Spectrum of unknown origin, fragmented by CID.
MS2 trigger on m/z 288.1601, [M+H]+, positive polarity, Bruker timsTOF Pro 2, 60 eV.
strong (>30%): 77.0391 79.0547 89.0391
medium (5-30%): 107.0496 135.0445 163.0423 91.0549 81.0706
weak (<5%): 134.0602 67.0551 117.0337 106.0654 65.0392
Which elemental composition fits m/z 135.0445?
C8H7O2+
The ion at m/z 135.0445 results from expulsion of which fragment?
C9H15NO
Formula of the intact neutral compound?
C17H21NO3
Count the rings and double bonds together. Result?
8
Groups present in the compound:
carboxylic acid; amide; benzene ring
Resolved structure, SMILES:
C=C1CCC(CNC(=O)c2cccc(CC(=O)O)c2)CC1
